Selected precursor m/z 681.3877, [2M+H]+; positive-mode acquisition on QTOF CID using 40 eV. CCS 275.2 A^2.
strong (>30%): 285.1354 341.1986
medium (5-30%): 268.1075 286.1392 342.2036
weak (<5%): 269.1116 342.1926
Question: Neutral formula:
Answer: C19H24N4O2
Question: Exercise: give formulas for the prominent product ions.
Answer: 341.1986 C19H25N4O2+, 285.1354 C15H17N4O2+, 268.1075 C15H14N3O2+
Question: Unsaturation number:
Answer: 10
Question: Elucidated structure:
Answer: CCc1nc(C)ncc1C(=O)Nc1ccc(C(=O)NC(C)(C)C)cc1
